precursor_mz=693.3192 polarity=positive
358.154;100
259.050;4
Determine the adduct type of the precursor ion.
[2M+Na]+
Formula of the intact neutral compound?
C17H22FN3O3
What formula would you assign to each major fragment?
358.154 C17H22FN3NaO3+
Instrument:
Bruker timsTOF Pro 2
Collision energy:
20/40/60 eV combined
CCS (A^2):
261.6
